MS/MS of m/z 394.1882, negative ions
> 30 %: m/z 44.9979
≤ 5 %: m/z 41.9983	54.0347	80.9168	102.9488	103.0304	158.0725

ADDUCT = [M+HCOO]-
NEUTRAL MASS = 349.1903
CANDIDATE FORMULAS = C20H23N5O (-0.8 ppm), C12H25ClFN9 (-1.6 ppm), C14H28ClF4N3 (-2.3 ppm); 14 CHNOPSFCl formulas within 5 ppm
FORMULA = C20H23N5O
FRAGMENTS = 54.0347 C3H4N-
SMILES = Cn1nc(-c2cccnc2)cc1CNC(=O)NCCCc1ccccc1
INSTRUMENT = Orbitrap ID-X
COLLISION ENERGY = 60% (normalized)
